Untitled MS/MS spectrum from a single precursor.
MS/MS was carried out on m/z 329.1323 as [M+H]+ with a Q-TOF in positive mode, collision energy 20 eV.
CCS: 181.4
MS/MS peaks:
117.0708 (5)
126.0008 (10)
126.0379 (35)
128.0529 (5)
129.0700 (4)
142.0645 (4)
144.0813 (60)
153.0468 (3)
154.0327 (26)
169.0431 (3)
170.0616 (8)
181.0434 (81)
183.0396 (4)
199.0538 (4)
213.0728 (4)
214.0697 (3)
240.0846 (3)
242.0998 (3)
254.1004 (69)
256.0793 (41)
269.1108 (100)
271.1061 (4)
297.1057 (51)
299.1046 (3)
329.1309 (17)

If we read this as [M+H]+, the neutral should be 329.1323 - 1.0073 = 328.1250 Da.
Mass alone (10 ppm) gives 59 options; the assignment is C18H20N2O2S, error +1.4 ppm, RDBE 10.
Given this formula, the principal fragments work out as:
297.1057 C17H17N2OS+, loss of methanol (CH4O)
269.1108 C16H17N2S+, loss of C2H4O2
181.0434 C8H9N2OS+, loss of C10H12O
144.0813 C10H10N+, loss of C8H11NO2S
126.0379 C6H8NS+, loss of C12H13NO2
Likely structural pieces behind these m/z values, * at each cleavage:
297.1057 *C(C)c1nc(C)c(C(=O)NC2C3Cc4ccccc4C32)s1
144.0813 *NC1C2Cc3ccccc3C21
126.0379 *c1sc(C(*)C)nc1C
Note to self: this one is COC(C)c1nc(C)c(C(=O)NC2C3Cc4ccccc4C32)s1, C18H20N2O2S.
